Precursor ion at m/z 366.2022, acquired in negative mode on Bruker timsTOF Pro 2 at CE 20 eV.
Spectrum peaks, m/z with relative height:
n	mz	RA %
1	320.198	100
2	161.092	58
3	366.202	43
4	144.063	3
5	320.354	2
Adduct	[M+HCOO]-
Precursor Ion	C18H28N3O5-
Fragments	320.198 C17H26N3O3-, 161.092 C6H13N2O3-
Formula	C17H27N3O3
Groups	alcohol; methoxy; aniline nitrogen; urea; benzene ring
Smiles	OCC(CCOC)NC(=O)NCC1CCN(C)c2ccccc21
Name	3-(1-hydroxy-4-methoxybutan-2-yl)-1-[(1-methyl-1,2,3,4-tetrahydroquinolin-4-yl)methyl]urea
